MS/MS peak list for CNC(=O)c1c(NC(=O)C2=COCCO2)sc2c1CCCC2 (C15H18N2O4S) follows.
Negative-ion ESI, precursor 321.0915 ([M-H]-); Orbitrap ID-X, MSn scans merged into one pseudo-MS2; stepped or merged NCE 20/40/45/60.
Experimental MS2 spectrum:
peaks = [
    (321.0915,1.00,"C15H17N2O4S-"),
    (236.0385,0.22,"C11H10NO3S-"),
    (235.0545,0.72,"C11H11N2O2S-"),
    (207.0232,0.18,"C9H7N2O2S-"),
    (192.0486,0.24,"C10H10NOS-"),
    (178.0329,0.50,"C9H8NOS-"),
    (176.0412,0.24,"C9H8N2S-"),
    (150.0019,0.24,"C7H4NOS-")
]
